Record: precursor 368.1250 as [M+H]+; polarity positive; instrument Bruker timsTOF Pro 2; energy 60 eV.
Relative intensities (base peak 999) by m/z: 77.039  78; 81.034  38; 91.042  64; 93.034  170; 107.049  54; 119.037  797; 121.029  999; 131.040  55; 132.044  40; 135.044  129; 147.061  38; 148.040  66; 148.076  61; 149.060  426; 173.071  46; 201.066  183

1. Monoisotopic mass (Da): 367.1168
2. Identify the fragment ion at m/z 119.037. C7H5NO+
3. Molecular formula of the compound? C19H17N3O5
4. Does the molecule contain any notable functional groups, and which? amide, benzene ring
5. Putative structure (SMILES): CCOc1ccc(-c2nonc2NC(=O)C2COc3ccccc3O2)cc1
6. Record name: N-[4-(4-ethoxyphenyl)-1,2,5-oxadiazol-3-yl]-2,3-dihydro-1,4-benzodioxine-2-carboxamide
